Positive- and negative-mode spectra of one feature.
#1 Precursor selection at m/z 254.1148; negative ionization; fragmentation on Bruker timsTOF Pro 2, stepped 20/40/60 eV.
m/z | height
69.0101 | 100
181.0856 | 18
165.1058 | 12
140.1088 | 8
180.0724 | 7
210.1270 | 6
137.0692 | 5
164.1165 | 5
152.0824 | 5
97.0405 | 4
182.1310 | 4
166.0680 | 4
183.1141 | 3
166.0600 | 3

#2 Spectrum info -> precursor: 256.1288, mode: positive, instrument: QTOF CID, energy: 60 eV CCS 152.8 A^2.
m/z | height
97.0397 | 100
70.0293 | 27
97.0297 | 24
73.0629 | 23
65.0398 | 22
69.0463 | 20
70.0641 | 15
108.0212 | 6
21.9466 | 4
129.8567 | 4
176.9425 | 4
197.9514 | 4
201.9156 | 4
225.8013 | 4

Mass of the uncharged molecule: 255.1221 from 254.1148 as [M-H]-; 255.1215 from 256.1288 as [M+H]+.
FORMULA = C11H17N3O4
FRAGMENTS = from the [M-H]- precursor, 210.1270 C10H16N3O2-; 152.0824 C7H10N3O-; 140.1088 C8H14NO-; 97.0405 C4H5N2O-; 69.0101 C2HN2O-
SMILES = CCC(CC)(C(=O)O)C(=O)NC(C)c1ncon1
NAME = 2-ethyl-2-{[1-(1,2,4-oxadiazol-3-yl)ethyl]carbamoyl}butanoic acid
